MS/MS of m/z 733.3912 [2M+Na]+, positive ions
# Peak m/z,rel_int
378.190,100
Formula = C19H25N5O2
Precursor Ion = C38H50N10NaO4+
Fragments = 378.190 C19H25N5NaO2+
Instrument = Bruker timsTOF Pro 2
Collision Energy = 40 eV
Ccs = 272.6
